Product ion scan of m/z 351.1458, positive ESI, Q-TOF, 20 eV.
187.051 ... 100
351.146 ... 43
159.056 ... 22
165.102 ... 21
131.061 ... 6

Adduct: [M+H]+
Formula: C19H18N4O3
Groups: amide; benzene ring
Smiles: CC(=O)N(C)c1ccc(NC(=O)Cn2c(=O)cnc3ccccc32)cc1
